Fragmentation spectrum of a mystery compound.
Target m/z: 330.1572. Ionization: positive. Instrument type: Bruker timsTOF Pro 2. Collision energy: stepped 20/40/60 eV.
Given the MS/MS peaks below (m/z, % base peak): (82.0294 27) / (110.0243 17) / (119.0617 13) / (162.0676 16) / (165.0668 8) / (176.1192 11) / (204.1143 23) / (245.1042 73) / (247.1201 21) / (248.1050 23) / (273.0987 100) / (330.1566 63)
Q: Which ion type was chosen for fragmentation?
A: [M+H]+
Q: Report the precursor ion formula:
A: C16H20N5O3+
Q: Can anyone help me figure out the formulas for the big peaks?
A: 273.0987 C13H13N4O3+, 245.1042 C12H13N4O2+, 82.0294 C4H4NO+
Q: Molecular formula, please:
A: C16H19N5O3
Q: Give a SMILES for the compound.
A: Cc1cc(C(=O)NC2CC(=O)N(C3CC3)C2c2ccnn2C)on1
